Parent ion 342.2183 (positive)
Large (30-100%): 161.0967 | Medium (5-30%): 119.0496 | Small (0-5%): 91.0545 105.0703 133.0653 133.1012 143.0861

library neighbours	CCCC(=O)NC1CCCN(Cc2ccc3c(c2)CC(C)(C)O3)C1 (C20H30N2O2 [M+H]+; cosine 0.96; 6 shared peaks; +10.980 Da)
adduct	[M+H]+
neutral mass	341.2103
candidate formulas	C14H33Cl2N5 (-0.8 ppm), C20H27N3O2 (+2.0 ppm), C10H25F2N9O2 (+3.2 ppm), C17H28F5N (-9.3 ppm); 30 CHNOPSFCl formulas within 10 ppm
formula	C20H27N3O2
smiles	CCn1ccnc1C1OCCC1NCc1ccc2c(c1)CC(C)(C)O2
name	(2S,3S)-N-[(2,2-dimethyl-2,3-dihydro-1-benzofuran-5-yl)methyl]-2-(1-ethyl-1H-imidazol-2-yl)oxolan-3-amine
instrument	Bruker timsTOF Pro 2
collision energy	40 eV
ccs	183.4
